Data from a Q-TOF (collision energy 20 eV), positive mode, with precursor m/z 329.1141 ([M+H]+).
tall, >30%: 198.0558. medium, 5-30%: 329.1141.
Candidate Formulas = C17H16N2O5 (+2.7 ppm), C9H20N4O7S (+4.7 ppm), C12H22F2N2O2S2 (-6.9 ppm), C10H13FN8O4 (+7.4 ppm); 67 CHNOPSFCl formulas within 10 ppm
Formula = C17H16N2O5
Fragments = 198.0558 C12H8NO2+
Smiles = c1ccc(Oc2ccc(C(=O)N3CCOC(C(=O)O)C3)cc2)cn1
